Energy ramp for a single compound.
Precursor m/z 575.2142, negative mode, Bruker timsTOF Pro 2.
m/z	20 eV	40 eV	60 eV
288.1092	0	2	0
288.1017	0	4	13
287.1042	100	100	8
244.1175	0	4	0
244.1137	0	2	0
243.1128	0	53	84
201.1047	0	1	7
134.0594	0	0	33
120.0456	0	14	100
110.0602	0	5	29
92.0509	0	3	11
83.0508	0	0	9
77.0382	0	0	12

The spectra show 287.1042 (C15H15N2O4-) as the strongest signal at low energy, with 120.0456 (C7H6NO-) taking its place at high energy.
Adduct: [2M-H]-
Fragments: 287.1042 C15H15N2O4-; 243.1128 C14H15N2O2-; 134.0594 C8H8NO-; 120.0456 C7H6NO-; 110.0602 C6H8NO-; 92.0509 C6H6N-; 77.0382 C6H5-
Formula: C15H16N2O4
Smiles: Cc1noc(C)c1CCNC(=O)c1cccc(C(=O)O)c1
